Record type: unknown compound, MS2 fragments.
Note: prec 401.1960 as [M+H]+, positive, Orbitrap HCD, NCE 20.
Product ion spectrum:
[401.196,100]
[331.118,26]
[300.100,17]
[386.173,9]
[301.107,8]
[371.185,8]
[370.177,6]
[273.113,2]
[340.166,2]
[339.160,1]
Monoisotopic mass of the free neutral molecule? 400.1886
Calculated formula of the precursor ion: C23H29O6+
Label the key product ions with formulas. 386.173 C22H26O6+, 371.185 C22H27O5+, 331.118 C18H19O6+, 301.107 C17H17O5+, 300.100 C17H16O5+
m/z 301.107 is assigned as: C17H17O5+
Which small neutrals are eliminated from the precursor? CH3 (a methyl radical) to 386.173, CH2O (formaldehyde) to 371.185
What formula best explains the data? C23H28O6
How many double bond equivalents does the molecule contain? 10
What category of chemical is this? Phenylpropanoids and polyketides > Tannins > Hydrolyzable tannins
Biosynthetic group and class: Shikimates and Phenylpropanoids / Lignans / Dibenzocyclooctadienes lignans
Structural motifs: methoxy; benzene ring
Please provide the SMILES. C1c2cc3c(c(OC)c2-c2c(cc(OC)c(OC)c2OC)CC(C)C1C)OCO3
What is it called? Schisandrin B
Which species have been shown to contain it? Schisandra chinensis, Schisandra sphenanthera, Schisandra rubriflora and others
